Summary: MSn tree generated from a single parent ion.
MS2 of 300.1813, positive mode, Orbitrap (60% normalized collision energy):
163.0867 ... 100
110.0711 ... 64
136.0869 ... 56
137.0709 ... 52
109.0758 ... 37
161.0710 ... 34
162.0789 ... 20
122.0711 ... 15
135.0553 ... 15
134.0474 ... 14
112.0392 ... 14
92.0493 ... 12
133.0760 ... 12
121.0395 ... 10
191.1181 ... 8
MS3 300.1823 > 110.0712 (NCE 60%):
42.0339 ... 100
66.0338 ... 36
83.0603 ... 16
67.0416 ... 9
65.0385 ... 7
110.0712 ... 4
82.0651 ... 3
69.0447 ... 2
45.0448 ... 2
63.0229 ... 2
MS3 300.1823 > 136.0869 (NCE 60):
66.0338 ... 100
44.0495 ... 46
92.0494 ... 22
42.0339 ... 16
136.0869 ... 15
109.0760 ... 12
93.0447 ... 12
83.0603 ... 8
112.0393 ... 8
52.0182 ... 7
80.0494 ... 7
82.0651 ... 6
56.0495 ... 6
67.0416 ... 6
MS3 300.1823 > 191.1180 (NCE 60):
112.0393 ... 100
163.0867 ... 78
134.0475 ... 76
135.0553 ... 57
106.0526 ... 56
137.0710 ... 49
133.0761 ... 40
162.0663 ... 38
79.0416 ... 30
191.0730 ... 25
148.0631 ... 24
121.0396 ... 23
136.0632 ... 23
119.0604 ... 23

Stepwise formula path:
C16H22N5O+ -(C11H14N2O)-> C5H8N3+
C16H22N5O+ -(C9H12N2O)-> C7H10N3+
C16H22N5O+ -(C5H7N3)-> C11H15N2O+
adduct: [M+H]+
formula: C16H21N5O
smiles: CCOc1cccnc1N1CCN(c2cc(C)ncn2)CC1
